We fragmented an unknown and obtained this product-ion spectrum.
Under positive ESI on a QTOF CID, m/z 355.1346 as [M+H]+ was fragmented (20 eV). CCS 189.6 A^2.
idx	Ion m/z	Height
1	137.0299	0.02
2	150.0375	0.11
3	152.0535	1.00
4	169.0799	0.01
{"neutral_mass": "354.1263", "precursor_ion": "C17H19N6OS+", "fragments": "152.0535 C8H10NS+, 150.0375 C8H8NS+", "formula": "C17H18N6OS", "rdbe": "12", "groups": "amide, benzene ring, thiazole", "smiles": "Cc1cnc(C(NC(=O)Cc2ccc(-n3cnnn3)cc2)C2CC2)s1", "name": "N-[cyclopropyl(5-methyl-1,3-thiazol-2-yl)methyl]-2-[4-(1H-1,2,3,4-tetrazol-1-yl)phenyl]acetamide"}
